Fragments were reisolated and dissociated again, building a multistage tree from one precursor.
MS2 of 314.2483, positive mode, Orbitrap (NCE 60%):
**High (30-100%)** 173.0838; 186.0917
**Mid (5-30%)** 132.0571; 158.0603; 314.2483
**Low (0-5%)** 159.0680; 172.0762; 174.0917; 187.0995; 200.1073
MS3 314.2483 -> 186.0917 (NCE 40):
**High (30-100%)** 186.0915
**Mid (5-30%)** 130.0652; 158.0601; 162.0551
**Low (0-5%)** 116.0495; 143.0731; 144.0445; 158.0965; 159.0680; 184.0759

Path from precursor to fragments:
C21H32NO+ -(C9H20)-> C12H12NO+
1. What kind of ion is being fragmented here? [M+H]+
2. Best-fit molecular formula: C21H31NO
3. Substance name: 1-Methyl-2-undecylquinolin-4(1H)-one
4. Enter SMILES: O=c1cc(CCCCCCCCCCC)n(C)c2ccccc12
5. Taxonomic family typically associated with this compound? Rutaceae
